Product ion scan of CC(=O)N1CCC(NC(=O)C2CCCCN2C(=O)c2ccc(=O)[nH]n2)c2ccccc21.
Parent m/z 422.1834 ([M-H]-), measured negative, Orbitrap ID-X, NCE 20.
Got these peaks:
Large [above 30% of base peak]: 422.1836 [C22H24N5O4-] 95.0245 [C4H3N2O-]. Medium [5-30%]: 326.1505 [C18H20N3O3-] 41.9980 [CNO-]. Small [below 5%]: 380.1727 [C20H22N5O3-] 206.0927 [C10H12N3O2-].
